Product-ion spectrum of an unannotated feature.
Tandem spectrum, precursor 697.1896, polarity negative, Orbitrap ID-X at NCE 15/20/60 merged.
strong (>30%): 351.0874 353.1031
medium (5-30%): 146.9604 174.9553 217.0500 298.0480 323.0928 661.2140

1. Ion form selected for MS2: [M+Cl]-
2. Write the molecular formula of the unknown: C32H38O15
3. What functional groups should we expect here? phenol, alcohol, glycoside, benzene ring, prenyl
4. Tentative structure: CC(C)=CCc1c(OC2OC(CO)C(O)C(O)C2O)cc(O)c2c(=O)c(OC3OC(C)C(O)C(O)C3O)c(-c3ccc(O)cc3)oc12
5. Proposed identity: Epimedoside A
